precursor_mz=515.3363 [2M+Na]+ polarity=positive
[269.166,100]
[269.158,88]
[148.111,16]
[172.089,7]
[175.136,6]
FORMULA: C15H22N2O
SMILES: Cc1cc(C)c(C(=O)N2CC3CCCCC3C2)[nH]1
INSTRUMENT: Bruker timsTOF Pro 2
COLLISION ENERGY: 60 eV
CCS: 243.3
